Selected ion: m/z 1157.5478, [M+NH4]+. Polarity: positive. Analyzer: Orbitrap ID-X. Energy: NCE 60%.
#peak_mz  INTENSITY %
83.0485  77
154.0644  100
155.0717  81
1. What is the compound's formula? C20H14I6N2O6
2. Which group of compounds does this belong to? Benzenoids > Benzene and substituted derivatives > Benzoic acids and derivatives
3. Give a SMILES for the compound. O=C(CCCCC(=O)Nc1c(I)cc(I)c(C(=O)O)c1I)Nc1c(I)cc(I)c(C(=O)O)c1I
4. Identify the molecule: Iodipamide
